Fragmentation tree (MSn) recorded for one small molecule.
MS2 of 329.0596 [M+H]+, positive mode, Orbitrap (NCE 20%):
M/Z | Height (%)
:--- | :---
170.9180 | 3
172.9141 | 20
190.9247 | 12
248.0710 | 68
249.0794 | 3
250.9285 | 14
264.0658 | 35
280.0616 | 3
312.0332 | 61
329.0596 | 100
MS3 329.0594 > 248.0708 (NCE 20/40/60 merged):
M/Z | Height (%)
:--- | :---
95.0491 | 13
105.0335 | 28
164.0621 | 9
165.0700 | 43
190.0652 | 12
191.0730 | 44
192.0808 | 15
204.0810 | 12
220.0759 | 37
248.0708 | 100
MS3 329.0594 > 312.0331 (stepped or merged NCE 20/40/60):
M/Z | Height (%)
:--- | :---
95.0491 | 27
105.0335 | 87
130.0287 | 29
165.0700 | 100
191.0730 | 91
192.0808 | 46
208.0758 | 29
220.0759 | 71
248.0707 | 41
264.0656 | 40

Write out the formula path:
C16H13N2O4S+ -(H3NO2S)-> C16H10NO2+
C16H13N2O4S+ -(H3N)-> C16H10NO4S+
FORMULA: C16H12N2O4S
CLASS: Naphthalenes / Naphthoquinones
SMILES: NS(=O)(=O)c1ccc(NC2=CC(=O)c3ccccc3C2=O)cc1
